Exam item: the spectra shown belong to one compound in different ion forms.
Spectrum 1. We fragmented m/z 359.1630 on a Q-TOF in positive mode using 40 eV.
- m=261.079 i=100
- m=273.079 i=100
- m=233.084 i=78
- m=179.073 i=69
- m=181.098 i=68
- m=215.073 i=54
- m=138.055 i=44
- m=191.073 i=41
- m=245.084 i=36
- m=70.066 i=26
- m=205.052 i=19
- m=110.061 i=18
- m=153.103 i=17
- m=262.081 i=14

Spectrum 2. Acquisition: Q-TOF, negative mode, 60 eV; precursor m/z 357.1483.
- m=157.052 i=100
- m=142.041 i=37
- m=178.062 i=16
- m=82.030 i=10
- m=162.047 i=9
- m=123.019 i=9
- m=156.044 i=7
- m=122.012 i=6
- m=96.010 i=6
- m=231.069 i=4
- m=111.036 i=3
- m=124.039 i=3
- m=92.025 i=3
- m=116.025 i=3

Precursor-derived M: 358.1557 from 359.1630 as [M+H]+; 358.1556 from 357.1483 as [M-H]-.
1. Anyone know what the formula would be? C17H19FN6O2
2. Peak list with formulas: from the [M+H]+ precursor, 273.079 C13H10FN4O2+, 261.079 C12H10FN4O2+, 233.084 C11H10FN4O+, 181.098 C9H13N2O2+, 179.073 C8H8FN4+
3. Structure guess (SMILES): CN1CC(N2CC(C(=O)Nc3ccn(-c4ncccc4F)n3)CC2=O)C1
4. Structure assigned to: N-[1-(3-fluoropyridin-2-yl)-1H-pyrazol-3-yl]-1-(1-methylazetidin-3-yl)-5-oxopyrrolidine-3-carboxamide
